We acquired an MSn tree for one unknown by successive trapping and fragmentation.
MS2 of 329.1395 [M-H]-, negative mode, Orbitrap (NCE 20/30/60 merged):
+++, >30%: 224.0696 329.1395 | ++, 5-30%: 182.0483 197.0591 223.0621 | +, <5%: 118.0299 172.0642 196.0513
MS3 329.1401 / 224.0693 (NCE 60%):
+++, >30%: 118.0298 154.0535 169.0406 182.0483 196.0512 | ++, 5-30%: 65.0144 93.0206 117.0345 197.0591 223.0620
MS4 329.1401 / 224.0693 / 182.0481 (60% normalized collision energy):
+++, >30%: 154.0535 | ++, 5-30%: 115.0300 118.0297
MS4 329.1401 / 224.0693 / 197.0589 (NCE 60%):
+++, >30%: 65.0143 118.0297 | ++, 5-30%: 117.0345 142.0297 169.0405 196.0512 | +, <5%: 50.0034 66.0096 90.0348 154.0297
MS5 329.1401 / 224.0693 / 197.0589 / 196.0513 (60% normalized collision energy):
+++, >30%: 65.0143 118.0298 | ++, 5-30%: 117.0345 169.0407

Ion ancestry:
C20H17N4O-, minus C8H9 gives C12H8N4O-, minus CH2N2 gives C11H6N2O-
C20H17N4O-, minus C8H9 gives C12H8N4O-, minus CHN gives C11H7N3O-, minus H gives C11H6N3O-
Question: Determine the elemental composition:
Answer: C20H18N4O
Question: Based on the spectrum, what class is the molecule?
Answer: Substituted pyrroles
Question: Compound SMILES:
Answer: c1(-c2ccc(O)cc2)cc2c(NC(C)c3ccccc3)ncnc2[nH]1
